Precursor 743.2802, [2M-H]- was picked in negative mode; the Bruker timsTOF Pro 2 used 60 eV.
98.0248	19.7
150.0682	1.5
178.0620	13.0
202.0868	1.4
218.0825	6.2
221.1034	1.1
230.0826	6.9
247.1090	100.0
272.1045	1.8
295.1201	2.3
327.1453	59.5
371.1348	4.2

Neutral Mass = 372.1434
Formula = C18H20N4O5
Fragments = 247.1090 C13H15N2O3-, 230.0826 C13H12NO3-, 218.0825 C12H12NO3-, 178.0620 C8H8N3O2-, 98.0248 C4H4NO2-
Name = 2-(3-{1-[(4-methoxyphenyl)methyl]-5-oxopyrrolidine-3-amido}-1H-pyrazol-1-yl)acetic acid
Smiles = COc1ccc(CN2CC(C(=O)Nc3ccn(CC(=O)O)n3)CC2=O)cc1
